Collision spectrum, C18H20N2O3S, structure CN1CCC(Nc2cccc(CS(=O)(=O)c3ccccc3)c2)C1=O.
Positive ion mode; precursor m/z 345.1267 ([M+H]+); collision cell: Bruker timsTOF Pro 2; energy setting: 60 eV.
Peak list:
strong (>30%): 91.054 96.045 117.058 118.066 134.097 143.074 144.081 146.097
Ion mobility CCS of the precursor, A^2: 177.5
